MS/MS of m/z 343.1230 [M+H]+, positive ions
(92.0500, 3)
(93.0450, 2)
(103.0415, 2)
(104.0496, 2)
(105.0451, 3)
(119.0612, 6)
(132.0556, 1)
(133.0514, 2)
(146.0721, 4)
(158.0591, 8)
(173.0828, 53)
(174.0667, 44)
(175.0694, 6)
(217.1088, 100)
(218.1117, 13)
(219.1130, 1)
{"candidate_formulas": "C17H18N4O2S (+2.0 ppm), C14H24F2O3S2 (+6.5 ppm), C14H28ClO3PS (-8.2 ppm); 79 CHNOPSFCl formulas within 10 ppm", "formula": "C17H18N4O2S", "precursor_ion": "C17H19N4O2S+", "groups": "amide, benzene ring, pyrazole", "smiles": "Cn1ncc(C(=O)NCCS(=O)c2ccccc2)c1-n1cccc1", "instrument": "Bruker timsTOF Pro 2", "collision_energy": "20/40/60 eV combined", "ccs": "176.5"}
